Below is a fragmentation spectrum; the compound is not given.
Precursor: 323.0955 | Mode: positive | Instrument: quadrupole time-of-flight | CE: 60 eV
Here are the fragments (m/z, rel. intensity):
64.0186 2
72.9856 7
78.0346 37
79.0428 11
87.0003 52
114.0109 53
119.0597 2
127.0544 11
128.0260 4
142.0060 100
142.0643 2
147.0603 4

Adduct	[M+H]+
Formula	C16H16ClFN2O2
Groups	amide, alcohol, benzene ring, pyrrolidine, aryl fluoride, aryl chloride
Smiles	Cn1cc(Cl)cc1C(=O)N1CC(O)CC1c1ccc(F)cc1
